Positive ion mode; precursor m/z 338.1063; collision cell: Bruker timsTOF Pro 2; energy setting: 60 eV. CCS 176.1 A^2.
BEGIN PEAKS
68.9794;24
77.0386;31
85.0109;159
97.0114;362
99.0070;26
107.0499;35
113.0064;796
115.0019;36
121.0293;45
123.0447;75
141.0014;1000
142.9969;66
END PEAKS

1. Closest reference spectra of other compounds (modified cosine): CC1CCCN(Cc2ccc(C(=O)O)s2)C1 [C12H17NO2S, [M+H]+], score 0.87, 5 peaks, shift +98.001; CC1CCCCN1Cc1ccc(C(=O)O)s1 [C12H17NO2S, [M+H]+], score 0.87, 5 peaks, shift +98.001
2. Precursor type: [M+H]+
3. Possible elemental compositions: C8H21ClFN5O4S (+1.0 ppm), C16H19NO5S (+1.9 ppm), C14H16ClF4N3 (+6.3 ppm), C14H13F6N3 (-7.0 ppm), C11H23Cl2F2N3S (+9.6 ppm); 76 CHNOPSFCl formulas within 10 ppm
4. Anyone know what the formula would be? C16H19NO5S
5. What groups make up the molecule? carboxylic acid, methoxy, tertiary amine, morpholine, furan, thiophene
6. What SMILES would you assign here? COCc1ccc(C2COCCN2Cc2ccc(C(=O)O)s2)o1
